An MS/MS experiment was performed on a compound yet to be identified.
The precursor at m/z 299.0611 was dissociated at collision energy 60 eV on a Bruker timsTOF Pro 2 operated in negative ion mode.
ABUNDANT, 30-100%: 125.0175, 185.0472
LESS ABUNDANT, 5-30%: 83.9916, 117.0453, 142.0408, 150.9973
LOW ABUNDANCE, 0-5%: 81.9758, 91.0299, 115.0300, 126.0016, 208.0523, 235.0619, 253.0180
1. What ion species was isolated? [M-H]-
2. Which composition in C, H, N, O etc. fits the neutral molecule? C14H12N4O2S
3. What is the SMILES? O=C(Nc1nc2c(s1)COCC2)c1cccc2cn[nH]c12
